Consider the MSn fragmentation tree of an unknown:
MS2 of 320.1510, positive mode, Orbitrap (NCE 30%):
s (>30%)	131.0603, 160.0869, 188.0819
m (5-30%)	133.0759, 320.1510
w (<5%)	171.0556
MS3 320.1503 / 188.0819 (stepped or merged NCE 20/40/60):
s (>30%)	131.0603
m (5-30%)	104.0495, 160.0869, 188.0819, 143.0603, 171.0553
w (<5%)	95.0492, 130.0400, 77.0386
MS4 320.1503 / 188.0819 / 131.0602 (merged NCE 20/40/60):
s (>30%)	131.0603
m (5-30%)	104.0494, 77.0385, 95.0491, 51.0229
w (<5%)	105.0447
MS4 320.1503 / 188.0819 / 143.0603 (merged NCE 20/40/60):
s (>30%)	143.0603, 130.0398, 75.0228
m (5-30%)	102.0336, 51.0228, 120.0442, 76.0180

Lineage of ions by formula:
C18H18N5O+, minus C8H8N2 gives C10H10N3O+, minus C2H3NO gives C8H7N2+
C18H18N5O+, minus C8H8N2 gives C10H10N3O+, minus CH3NO gives C9H7N2+
{"adduct": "[M+H]+", "formula": "C18H17N5O", "smiles": "Cc1nc2ccccc2n1Cc1nc2ccccc2n1CC(N)=O"}
